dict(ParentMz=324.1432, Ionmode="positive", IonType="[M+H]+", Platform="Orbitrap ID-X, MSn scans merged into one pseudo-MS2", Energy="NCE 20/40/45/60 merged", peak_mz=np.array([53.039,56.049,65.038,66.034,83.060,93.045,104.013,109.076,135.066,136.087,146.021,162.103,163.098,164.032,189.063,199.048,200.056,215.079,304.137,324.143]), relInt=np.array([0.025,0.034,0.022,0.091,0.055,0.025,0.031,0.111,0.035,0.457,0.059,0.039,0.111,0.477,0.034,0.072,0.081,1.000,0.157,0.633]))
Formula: C15H16F3N5
Fragments: 304.137 C15H16F2N5+; 215.079 C10H10F3N2+; 200.056 C9H7F3N2+; 199.048 C9H6F3N2+; 163.098 C8H11N4+; 146.021 C6H3F3N+; 136.087 C7H10N3+; 66.034 C4H4N+
Neutral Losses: FH (hydrogen fluoride) to 304.137
Smiles: Cc1cncnc1N1CCN(c2ccc(C(F)(F)F)cn2)CC1
